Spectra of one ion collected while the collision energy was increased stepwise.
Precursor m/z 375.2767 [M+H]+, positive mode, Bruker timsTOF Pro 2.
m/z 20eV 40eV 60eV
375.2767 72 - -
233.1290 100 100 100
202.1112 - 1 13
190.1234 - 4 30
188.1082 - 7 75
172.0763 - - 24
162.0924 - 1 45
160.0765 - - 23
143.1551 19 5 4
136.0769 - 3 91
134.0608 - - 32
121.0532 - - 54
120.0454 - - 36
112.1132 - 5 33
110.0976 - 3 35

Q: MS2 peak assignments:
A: 233.1290 C13H17N2O2+; 202.1112 C12H14N2O+; 190.1234 C12H16NO+; 188.1082 C12H14NO+; 172.0763 C11H10NO+; 162.0924 C10H12NO+; 160.0765 C10H10NO+; 143.1551 C8H19N2+
Q: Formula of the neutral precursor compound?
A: C21H34N4O2
Q: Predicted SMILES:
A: COc1ccccc1N1CCC(CNC(=O)N(C)CC2CCCN(C)C2)C1
